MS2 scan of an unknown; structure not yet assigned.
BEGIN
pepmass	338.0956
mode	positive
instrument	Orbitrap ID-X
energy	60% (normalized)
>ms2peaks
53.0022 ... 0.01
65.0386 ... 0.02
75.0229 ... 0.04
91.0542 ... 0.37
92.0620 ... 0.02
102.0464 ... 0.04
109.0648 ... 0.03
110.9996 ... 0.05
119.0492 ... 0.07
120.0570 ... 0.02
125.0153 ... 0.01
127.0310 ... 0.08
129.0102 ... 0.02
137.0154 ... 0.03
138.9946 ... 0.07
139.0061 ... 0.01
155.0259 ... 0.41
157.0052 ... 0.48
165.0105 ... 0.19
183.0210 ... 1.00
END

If [M+H]+ is correct, the neutral compound is 338.0956 - 1.0073 = 337.0883 Da.
39 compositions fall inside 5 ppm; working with C17H17ClFNO3 (+0.7 ppm; RDBE 9).
MS2 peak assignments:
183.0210 C9H8ClO2+, loss of C8H10FNO
165.0105 C9H6ClO+, loss of C8H12FNO2
157.0052 C7H6ClO2+, loss of C10H12FNO
155.0259 C8H8ClO+, loss of C9H10FNO2
138.9946 C7H4ClO+, loss of C10H14FNO2
127.0310 C7H8Cl+, loss of C10H10FNO3
119.0492 C8H7O+, loss of C9H11ClFNO2
110.9996 C6H4Cl+, loss of C11H14FNO3
91.0542 C7H7+, loss of C10H11ClFNO3; benzyl/tropylium
With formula C17H17ClFNO3, the structure that explains the spectrum is OC(CNCc1cc(Cl)c2c(c1)OCCO2)c1ccccc1F.
